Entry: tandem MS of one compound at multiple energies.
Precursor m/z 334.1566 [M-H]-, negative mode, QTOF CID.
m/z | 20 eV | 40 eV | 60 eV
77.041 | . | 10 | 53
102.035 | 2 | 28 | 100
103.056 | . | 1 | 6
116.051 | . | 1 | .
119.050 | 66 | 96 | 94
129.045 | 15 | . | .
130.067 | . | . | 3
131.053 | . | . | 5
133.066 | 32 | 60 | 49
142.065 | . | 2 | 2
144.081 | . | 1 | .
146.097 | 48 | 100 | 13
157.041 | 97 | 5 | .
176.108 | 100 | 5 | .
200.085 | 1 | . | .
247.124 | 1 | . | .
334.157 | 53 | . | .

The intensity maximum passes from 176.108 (C11H14NO-) at low energy to 102.035 (C7H4N-) at high energy.
FRAGMENTS	176.108 C11H14NO-, 157.041 C9H5N2O-, 146.097 C10H12N-, 133.066 C9H9O-, 129.045 C8H5N2-, 119.050 C8H7O-, 102.035 C7H4N-, 77.041 C6H5-
FORMULA	C20H21N3O2
SMILES	c1cccc(C2(C)CN(C(=O)NCc3cccc(C#N)c3)CCO2)c1
